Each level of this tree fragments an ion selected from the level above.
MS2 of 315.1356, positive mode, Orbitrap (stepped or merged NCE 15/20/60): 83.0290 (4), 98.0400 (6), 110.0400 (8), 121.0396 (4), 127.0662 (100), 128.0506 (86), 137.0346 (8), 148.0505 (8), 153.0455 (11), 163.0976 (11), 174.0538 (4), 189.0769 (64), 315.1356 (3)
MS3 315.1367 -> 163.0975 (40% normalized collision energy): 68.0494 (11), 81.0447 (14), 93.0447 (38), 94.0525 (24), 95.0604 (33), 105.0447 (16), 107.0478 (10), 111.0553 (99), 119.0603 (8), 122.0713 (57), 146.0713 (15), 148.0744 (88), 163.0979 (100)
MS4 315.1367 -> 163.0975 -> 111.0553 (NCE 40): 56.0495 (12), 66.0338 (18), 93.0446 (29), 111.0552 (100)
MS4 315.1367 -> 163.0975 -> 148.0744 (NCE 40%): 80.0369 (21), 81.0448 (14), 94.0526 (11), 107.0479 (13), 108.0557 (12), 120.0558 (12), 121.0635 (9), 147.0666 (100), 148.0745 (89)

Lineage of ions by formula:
C15H16FN6O+ -(C7H5FN2O)-> C8H11N4+ -(CH3)-> C7H8N4+
1. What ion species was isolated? [M+H]+
2. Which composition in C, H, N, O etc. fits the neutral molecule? C15H15FN6O
3. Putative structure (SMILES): Cc1nn(C)c2ncc(NC(=O)NCc3ncccc3F)cc12
